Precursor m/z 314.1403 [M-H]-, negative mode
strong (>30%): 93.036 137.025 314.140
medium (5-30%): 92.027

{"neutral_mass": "315.1471", "candidate_formulas": "C18H21NO4 (+1.6 ppm), C16H18FN5O (-6.2 ppm), C11H26FN3O2S2 (+8.0 ppm), C13H19F2N5O2 (-9.9 ppm); 35 CHNOPSFCl formulas within 10 ppm", "formula": "C18H21NO4", "precursor_ion": "C18H20NO4-", "smiles": "O=C(O)c1ccc(OCCNC(=O)C2CC3CC2C2CC32)cc1", "instrument": "Bruker timsTOF Pro 2", "collision_energy": "stepped 20/40/60 eV", "ccs": "179.2"}
